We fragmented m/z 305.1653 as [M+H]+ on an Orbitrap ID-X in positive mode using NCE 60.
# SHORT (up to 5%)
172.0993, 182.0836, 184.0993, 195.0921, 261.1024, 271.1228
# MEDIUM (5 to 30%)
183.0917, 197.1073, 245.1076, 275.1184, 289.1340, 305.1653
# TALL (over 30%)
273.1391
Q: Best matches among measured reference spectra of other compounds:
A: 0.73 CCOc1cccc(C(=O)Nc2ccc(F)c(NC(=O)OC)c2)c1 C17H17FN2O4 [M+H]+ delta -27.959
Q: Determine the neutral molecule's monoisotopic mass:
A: 304.1576
Q: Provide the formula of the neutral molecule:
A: C20H20N2O
Q: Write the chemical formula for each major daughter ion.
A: 289.1340 C19H17N2O+; 275.1184 C18H15N2O+; 273.1391 C19H17N2+; 261.1024 C17H13N2O+; 245.1076 C17H13N2+; 197.1073 C13H13N2+; 184.0993 C12H12N2+; 183.0917 C12H11N2+
Q: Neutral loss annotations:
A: CH4O (methanol) to 273.1391
Q: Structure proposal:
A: COc1ccccc1Nc1c2c(nc3ccccc13)CCCC2
